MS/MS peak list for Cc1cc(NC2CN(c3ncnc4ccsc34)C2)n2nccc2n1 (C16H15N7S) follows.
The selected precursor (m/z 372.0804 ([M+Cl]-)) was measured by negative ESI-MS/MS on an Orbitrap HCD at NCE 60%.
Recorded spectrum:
146.072:46%
147.067:60%
150.012:100%
173.083:88%
